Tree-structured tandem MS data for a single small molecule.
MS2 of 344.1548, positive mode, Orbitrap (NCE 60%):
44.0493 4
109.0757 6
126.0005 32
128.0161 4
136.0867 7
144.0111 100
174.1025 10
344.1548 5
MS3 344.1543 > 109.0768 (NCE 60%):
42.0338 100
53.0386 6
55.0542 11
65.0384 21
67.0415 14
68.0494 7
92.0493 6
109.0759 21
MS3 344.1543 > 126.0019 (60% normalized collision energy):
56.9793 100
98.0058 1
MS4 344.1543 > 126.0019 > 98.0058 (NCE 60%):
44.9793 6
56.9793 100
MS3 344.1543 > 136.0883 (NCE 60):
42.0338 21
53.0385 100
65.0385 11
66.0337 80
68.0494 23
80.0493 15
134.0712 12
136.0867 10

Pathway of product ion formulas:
C17H22N5OS+ -(C11H13N3OS)-> C6H9N2+
{"adduct": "[M+H]+", "formula": "C17H21N5OS", "smiles": "Cc1nc(C(=O)N2CC3CN(c4ncnc(C)c4C)CC3C2)cs1"}
